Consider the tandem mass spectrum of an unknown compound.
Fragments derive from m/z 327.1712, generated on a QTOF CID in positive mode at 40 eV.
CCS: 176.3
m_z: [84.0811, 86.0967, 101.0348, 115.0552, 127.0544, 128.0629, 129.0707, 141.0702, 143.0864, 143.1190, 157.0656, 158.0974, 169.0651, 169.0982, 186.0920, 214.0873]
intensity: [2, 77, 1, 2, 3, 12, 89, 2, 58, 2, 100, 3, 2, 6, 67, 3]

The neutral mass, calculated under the [M+H]+ assumption, is 327.1712 - 1.0073 = 326.1639 Da.
40 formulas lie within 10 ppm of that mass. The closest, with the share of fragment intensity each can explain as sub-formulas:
C19H22N2O3 +2.7 ppm, 100%
C9H20F2N8O3 +3.9 ppm, 100%
C12H19FN8O2 +7.4 ppm, 100%
Fragment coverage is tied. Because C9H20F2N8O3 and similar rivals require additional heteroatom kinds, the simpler C19H22N2O3 is chosen (+2.7 ppm; RDBE 10).
Fragment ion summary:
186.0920 C12H12NO+, loss of C7H11NO2
169.0982 C8H13N2O2+, loss of C11H10O
157.0656 C11H9O+, loss of C8H14N2O2
143.0864 C11H11+, loss of C8H12N2O3
129.0707 C10H9+, loss of C9H14N2O3
128.0629 C10H8+, loss of C9H15N2O3
86.0967 C5H12N+, loss of C14H11NO3
Product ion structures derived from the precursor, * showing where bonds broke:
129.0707 *CC1(*)CCc2ccccc21
128.0629 *CC1(*)CCc2ccccc21
86.0967 *N1CCCCC1
Correct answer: O=C(CN1C(=O)CC2(CCc3ccccc32)C1=O)N1CCCCC1 with formula C19H22N2O3
